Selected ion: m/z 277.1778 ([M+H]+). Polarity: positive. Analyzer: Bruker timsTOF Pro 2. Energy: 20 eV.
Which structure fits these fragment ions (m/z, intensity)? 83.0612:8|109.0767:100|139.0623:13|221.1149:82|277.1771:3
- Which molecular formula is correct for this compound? C13H20N6O
- Annotated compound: N-[1-(1-tert-butyl-3-methyl-1H-pyrazol-4-yl)ethyl]-1H-1,2,3-triazole-4-carboxamide
- Any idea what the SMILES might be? Cc1nn(C(C)(C)C)cc1C(C)NC(=O)c1c[nH]nn1
